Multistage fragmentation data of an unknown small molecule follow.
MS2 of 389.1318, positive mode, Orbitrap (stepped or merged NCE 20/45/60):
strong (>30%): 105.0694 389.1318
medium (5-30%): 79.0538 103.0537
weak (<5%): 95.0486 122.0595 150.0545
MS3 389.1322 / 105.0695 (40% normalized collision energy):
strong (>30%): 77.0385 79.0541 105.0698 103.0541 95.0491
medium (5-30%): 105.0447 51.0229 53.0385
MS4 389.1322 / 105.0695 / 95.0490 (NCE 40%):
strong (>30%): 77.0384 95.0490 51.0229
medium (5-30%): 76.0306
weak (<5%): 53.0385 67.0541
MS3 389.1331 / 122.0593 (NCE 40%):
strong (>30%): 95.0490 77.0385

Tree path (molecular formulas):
C23H21N2O2S+, minus C15H12N2O2S gives C8H9+
Q: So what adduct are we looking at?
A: [M+H]+
Q: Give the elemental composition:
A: C23H20N2O2S
Q: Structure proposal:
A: Oc1ccc(-c2csc(=Nc3ccccc3)n2CCc2ccccc2)c(O)c1
